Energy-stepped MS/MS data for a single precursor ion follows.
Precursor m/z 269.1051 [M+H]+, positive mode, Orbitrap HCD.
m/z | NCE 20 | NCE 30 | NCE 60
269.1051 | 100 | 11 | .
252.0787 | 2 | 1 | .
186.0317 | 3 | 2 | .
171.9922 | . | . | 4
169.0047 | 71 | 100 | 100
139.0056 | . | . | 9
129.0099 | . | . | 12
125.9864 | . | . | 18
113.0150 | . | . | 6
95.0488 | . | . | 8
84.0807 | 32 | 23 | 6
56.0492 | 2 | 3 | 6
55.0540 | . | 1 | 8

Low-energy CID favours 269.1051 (C13H18ClN2O2+), whereas high-energy CID favours 169.0047 (C8H6ClO2+).
Q: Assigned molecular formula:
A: C13H17ClN2O2
Q: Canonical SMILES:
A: COc1cc(Cl)ccc1C(=O)NC1CCNCC1
